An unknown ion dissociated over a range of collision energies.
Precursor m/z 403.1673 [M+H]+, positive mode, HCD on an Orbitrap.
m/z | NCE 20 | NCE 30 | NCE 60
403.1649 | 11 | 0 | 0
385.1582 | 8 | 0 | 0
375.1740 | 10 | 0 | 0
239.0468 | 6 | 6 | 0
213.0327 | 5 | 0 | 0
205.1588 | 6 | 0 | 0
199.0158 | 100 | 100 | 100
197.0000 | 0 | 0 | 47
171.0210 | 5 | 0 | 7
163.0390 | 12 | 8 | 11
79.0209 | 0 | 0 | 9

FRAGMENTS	199.0158 C9H8ClO3+, 197.0000 C9H6ClO3+, 163.0390 C9H7O3+
FORMULA	C23H27ClO4
CLASS	Organic oxygen compounds > Organooxygen compounds > Carbonyl compounds
SMILES	CC(C=CC1(C)C(C)C=CC(=O)C1C)=CCc1c(O)c(Cl)c(C)c(C=O)c1O
NAME	Ilicicolin E
